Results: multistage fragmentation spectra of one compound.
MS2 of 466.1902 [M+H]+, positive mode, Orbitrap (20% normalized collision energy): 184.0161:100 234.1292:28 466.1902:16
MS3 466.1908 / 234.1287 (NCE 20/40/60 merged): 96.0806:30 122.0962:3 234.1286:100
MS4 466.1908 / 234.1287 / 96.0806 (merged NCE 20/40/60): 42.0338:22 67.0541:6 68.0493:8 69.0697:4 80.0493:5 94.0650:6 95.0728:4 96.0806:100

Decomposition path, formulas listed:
C23H30ClFN3O4+, minus C9H13ClN2O3 gives C14H17FNO+, minus C8H7FO gives C6H10N+
{"formula": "C23H29ClFN3O4", "smiles": "COc1cc(N)c(Cl)cc1C(=O)NC1CCN(CCCOc2ccc(F)cc2)CC1OC", "name": "cisapride"}
